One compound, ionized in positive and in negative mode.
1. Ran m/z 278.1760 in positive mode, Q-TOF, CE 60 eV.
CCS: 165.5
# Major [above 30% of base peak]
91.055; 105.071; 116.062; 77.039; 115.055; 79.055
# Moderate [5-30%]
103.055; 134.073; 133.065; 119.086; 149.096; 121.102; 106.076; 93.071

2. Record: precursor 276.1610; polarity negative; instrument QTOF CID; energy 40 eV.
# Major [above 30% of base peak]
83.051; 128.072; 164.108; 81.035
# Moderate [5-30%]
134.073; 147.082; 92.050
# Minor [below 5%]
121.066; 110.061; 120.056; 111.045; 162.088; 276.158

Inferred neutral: 277.1687 from 278.1760 as [M+H]+; 277.1683 from 276.1610 as [M-H]-
Formula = C16H23NO3
Fragments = from the [M+H]+ precursor, 116.062 C9H8+, 115.055 C9H7+, 105.071 C8H9+, 91.055 C7H7+, 77.039 C6H5+
Smiles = Cc1cc(CCNC(=O)C2(O)CCCC2)cc(C)c1O
